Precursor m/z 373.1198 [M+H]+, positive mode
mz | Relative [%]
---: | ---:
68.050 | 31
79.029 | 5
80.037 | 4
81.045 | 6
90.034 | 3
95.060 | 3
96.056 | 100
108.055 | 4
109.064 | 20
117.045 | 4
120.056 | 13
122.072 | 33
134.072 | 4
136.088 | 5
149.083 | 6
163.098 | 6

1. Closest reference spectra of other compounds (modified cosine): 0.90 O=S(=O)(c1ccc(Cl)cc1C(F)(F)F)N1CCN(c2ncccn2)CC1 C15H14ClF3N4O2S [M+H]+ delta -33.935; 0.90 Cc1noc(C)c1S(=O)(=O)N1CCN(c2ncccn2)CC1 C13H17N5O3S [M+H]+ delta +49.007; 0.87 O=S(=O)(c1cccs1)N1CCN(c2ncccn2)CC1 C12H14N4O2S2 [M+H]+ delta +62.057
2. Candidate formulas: C15H16N8O2S (+2.2 ppm), C15H30ClO2PS2 (+3.2 ppm), C22H16N2O4 (+4.1 ppm), C14H26ClFN2O2S2 (+4.6 ppm), C14H23F3N2O2S2 (-7.5 ppm); 134 CHNOPSFCl formulas within 10 ppm
3. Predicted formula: C15H16N8O2S
4. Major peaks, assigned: 122.072 C6H8N3+, 96.056 C4H6N3+, 68.050 C4H6N+
5. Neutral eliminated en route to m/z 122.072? C9H9N5O2S
6. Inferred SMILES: n1ccncc1N1CCN(S(=O)(=O)c2cccc(-n3cnnn3)c2)CC1
7. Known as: 2-{4-[3-(1H-1,2,3,4-tetrazol-1-yl)benzenesulfonyl]piperazin-1-yl}pyrazine
8. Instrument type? Bruker timsTOF Pro 2
9. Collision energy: 40 eV
10. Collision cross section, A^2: 179.3
